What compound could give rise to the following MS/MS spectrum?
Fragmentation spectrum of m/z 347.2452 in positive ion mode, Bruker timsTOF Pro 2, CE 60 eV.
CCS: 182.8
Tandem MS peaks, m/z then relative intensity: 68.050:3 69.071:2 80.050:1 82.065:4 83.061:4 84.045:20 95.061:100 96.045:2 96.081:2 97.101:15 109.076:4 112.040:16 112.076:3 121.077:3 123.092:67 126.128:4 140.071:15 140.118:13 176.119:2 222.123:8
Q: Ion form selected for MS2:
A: [M+H]+
Q: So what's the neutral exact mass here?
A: 346.2369
Q: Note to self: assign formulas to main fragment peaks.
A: 123.092 C7H11N2+; 95.061 C5H7N2+; 84.045 C4H6NO+
Q: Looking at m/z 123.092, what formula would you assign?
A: C7H11N2+
Q: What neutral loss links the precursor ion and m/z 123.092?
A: C12H20N2O2
Q: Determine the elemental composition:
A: C19H30N4O2
Q: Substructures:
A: amide; lactam; pyrazole
Q: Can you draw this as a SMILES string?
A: Cc1[nH]ncc1CCCNC(=O)C1CC(=O)N(C2CCC(C)CC2)C1
